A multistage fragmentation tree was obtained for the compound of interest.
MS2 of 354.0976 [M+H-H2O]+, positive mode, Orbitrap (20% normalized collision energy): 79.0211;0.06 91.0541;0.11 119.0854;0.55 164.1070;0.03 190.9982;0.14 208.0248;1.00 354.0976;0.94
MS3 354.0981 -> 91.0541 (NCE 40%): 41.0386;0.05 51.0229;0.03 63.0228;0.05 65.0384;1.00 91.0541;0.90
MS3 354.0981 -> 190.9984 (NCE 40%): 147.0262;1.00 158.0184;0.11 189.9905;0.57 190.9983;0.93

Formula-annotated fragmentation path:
C20H20NOS2+ -(C13H13NOS2)-> C7H7+
C20H20NOS2+ -(C10H13NO)-> C10H7S2+
1. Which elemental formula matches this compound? C20H21NO2S2
2. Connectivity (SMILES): CCC(C(=O)NCc1ccc(C(O)c2ccsc2)s1)c1ccccc1
